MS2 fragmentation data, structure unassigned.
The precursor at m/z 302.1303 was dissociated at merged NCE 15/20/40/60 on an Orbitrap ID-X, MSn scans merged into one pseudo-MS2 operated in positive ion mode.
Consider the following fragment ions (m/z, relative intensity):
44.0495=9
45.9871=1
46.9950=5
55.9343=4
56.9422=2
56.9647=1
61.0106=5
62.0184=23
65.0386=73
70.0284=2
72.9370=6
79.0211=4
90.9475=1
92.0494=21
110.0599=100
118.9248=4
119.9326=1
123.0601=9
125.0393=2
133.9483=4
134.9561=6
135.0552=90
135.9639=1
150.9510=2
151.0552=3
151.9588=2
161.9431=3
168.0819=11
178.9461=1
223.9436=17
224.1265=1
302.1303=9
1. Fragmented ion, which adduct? [M+H]+
2. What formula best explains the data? C16H16FN3O2
3. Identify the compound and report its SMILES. O=C(NCc1ccccn1)N1CCOc2cccc(F)c2C1
